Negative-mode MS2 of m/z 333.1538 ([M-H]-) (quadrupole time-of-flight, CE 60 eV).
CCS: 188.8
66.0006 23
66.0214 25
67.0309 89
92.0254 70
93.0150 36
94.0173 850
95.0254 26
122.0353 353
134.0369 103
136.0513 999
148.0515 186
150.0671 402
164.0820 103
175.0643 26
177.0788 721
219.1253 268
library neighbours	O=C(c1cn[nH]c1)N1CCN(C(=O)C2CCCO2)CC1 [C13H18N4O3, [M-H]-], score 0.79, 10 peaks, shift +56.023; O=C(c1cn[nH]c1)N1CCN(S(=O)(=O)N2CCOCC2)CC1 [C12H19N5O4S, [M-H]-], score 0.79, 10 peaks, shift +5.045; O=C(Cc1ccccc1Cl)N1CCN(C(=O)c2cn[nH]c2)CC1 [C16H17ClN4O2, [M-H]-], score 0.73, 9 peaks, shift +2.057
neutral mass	334.1605
formula	C17H20F2N4O
fragments	177.0788 C8H9N4O-; 150.0671 C7H8N3O-; 136.0513 C6H6N3O-; 122.0353 C5H4N3O-; 94.0173 C4H2N2O-
rdbe	9
groups	amide, tertiary amine, benzene ring, piperazine, pyrazole, aryl fluoride
smiles	CCC(c1ccc(F)cc1F)N1CCN(C(=O)c2cn[nH]c2)CC1
